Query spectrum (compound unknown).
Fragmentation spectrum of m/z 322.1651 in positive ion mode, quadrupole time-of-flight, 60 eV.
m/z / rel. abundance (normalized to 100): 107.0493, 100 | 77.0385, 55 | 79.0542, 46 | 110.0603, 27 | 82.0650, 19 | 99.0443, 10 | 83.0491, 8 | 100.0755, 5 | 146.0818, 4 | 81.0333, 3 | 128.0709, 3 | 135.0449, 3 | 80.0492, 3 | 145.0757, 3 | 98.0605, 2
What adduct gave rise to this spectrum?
[M+H]+
Chemical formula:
C17H23NO5
Structure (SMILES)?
C(=O)(O)C1(O)CCN(C(=O)Cc2ccccc2OC(C)C)CC1
Best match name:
4-hydroxy-1-{2-[2-(propan-2-yloxy)phenyl]acetyl}piperidine-4-carboxylic acid
